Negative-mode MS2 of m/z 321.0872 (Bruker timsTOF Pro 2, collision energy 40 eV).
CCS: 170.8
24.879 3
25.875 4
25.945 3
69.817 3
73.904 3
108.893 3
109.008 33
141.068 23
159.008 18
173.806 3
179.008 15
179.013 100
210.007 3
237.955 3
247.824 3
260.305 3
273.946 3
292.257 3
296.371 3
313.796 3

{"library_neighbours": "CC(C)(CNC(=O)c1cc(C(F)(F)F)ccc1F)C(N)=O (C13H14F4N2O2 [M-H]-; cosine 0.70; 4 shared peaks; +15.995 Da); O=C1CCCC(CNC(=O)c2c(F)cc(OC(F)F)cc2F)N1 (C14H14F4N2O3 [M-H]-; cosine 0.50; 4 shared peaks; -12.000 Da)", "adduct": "[M-H]-", "neutral_mass": "322.0941", "formula": "C13H14F4N2O3", "fragments": "179.013 C7H3F4O-", "smiles": "CC(C)C(NC(=O)c1c(F)cc(OC(F)F)cc1F)C(N)=O"}
